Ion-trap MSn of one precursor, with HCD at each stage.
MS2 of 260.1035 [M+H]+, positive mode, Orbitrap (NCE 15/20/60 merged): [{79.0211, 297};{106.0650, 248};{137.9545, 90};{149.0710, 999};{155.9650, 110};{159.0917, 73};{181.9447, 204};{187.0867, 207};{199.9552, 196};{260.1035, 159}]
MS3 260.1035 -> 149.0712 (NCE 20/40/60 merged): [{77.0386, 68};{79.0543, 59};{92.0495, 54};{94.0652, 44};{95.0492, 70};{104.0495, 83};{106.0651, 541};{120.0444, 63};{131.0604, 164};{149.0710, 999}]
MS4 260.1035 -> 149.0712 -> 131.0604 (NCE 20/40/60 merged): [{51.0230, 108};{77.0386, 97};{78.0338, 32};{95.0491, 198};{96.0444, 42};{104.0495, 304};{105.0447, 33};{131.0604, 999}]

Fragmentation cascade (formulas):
C13H14N3O3+ -(C5H5NO2)-> C8H9N2O+ -(H2O)-> C8H7N2+
Proposed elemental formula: C13H13N3O3. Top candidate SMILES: Nc1cccc2c1CN(C1CCC(=O)NC1=O)C2=O. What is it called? Lenalidomide.
